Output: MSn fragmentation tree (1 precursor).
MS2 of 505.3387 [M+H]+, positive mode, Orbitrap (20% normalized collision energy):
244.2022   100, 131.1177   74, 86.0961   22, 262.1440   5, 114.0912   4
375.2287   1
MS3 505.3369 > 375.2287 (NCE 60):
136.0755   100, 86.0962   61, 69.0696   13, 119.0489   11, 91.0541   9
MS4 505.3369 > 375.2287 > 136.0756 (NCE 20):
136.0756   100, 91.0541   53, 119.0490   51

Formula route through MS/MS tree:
C27H45N4O5+ -(C6H14N2O)-> C21H31N2O4+ -(C13H21NO3)-> C8H10NO+
What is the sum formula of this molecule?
C27H44N4O5
Name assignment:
dihexa
Propose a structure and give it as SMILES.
C(=O)(CCCCC)NC(Cc1ccc(O)cc1)C(=O)NC(C(=O)NCCCCCC(N)=O)C(C)CC
